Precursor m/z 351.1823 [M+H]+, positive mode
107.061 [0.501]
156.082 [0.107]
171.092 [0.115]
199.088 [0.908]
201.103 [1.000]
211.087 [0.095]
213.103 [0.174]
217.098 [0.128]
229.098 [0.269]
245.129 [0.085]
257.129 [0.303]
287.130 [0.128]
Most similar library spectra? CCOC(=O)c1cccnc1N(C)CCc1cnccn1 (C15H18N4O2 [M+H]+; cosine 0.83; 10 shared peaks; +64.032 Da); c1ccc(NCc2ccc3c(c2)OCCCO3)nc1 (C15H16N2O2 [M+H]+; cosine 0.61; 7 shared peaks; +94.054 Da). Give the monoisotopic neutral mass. 350.1743. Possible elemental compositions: C17H31FO2S2 (+0.2 ppm), C20H22N4O2 (+2.1 ppm), C16H28ClFN2O3 (-6.4 ppm), C14H26F4O5 (+9.7 ppm), C20H27FO2S (+9.8 ppm); 47 CHNOPSFCl formulas within 10 ppm. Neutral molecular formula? C20H22N4O2. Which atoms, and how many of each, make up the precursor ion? C20H23N4O2+. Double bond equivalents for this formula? 12. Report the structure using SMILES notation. CCOC(=O)c1c(N(C)CCc2cnccn2)nc2ccccc2c1C. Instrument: Bruker timsTOF Pro 2. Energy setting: 40 eV. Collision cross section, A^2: 180.8.
